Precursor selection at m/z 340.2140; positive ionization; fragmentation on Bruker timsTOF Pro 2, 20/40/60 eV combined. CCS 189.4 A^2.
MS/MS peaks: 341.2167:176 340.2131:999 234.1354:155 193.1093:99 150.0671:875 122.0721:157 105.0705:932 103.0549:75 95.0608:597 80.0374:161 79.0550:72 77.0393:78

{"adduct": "[M+H]+", "neutral_mass": "339.2059", "formula": "C19H25N5O", "smiles": "Cc1ccccc1CN1CCN(C(=O)c2cnc(N(C)C)cn2)CC1", "name": "N,N-dimethyl-5-{4-[(2-methylphenyl)methyl]piperazine-1-carbonyl}pyrazin-2-amine"}
